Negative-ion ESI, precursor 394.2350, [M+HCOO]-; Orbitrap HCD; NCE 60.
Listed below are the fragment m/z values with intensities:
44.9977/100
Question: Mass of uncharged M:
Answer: 349.2365
Question: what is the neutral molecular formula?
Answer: C19H31N3O3
Question: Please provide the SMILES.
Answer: CC(C)(CNC(=O)NC1CCN(C(=O)C2CC2)CC1)C1=CCOCC1
